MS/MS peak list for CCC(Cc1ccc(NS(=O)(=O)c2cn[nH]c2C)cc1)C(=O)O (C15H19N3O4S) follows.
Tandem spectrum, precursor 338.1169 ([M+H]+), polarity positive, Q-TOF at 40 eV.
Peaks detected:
106.0656 100
131.0743 4
145.0073 47
146.0973 10
168.0122 6
250.0658 20
Ion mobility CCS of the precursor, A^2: 173.3
